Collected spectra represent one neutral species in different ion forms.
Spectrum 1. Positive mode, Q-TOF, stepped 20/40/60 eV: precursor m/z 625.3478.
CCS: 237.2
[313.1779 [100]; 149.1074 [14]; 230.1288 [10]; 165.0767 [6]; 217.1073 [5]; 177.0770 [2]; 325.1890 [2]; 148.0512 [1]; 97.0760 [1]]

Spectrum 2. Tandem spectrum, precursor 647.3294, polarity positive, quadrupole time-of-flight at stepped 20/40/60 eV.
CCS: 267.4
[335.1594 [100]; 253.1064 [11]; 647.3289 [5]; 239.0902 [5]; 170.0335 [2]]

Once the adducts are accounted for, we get 312.1703 from 625.3478 as [2M+H]+, 312.1701 from 647.3294 as [2M+Na]+.
Provide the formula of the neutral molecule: C16H20N6O. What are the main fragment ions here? from the [2M+Na]+ precursor, 335.1594 C16H20N6NaO+; 253.1064 C12H14N4NaO+; 239.0902 C11H12N4NaO+. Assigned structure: Cn1nccc1C1CCCCN1Cc1cc(=O)n2nccc2[nH]1.
